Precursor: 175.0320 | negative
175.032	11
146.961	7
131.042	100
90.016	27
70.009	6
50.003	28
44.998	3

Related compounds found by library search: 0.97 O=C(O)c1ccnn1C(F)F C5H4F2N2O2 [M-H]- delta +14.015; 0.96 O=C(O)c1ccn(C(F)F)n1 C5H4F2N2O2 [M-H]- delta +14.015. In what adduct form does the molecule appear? [M-H]-. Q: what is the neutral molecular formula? C6H6F2N2O2. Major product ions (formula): 131.042 C5H5F2N2-. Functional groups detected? carboxylic acid; pyrazole. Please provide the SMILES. Cc1cc(C(=O)O)n(C(F)F)n1. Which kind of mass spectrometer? Orbitrap ID-X. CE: merged NCE 15/20/60.
